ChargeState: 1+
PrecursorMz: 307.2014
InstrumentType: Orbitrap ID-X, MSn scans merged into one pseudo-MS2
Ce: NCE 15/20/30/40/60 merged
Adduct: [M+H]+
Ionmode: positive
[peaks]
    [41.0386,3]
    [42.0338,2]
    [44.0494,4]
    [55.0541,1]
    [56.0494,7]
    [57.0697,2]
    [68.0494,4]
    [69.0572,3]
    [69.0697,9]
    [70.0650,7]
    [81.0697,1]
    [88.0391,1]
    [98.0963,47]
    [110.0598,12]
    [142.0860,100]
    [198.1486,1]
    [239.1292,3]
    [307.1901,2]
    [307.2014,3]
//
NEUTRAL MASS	306.1943
PRECURSOR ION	C17H27N2O3+
FORMULA	C17H26N2O3
RDBE	6
GROUPS	carbamate; pyridine; piperidine
SMILES	Cc1cnccc1OCC1CCN(C(=O)OC(C)(C)C)CC1
NAME	tert-butyl 4-{[(3-methylpyridin-4-yl)oxy]methyl}piperidine-1-carboxylate
